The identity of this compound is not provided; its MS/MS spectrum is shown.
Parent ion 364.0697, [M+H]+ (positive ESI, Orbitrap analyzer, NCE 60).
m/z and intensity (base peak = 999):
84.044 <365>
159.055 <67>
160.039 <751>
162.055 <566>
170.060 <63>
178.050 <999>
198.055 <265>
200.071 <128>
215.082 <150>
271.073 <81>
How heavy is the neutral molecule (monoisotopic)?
363.0622
Annotated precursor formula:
C16H15ClN3O5+
Suggest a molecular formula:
C16H14ClN3O5
SMILES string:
O=C(CCl)NCc1cccc2c1C(=O)N(C1CCC(=O)NC1=O)C2=O
Identity:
TNF-alpha-IN-1
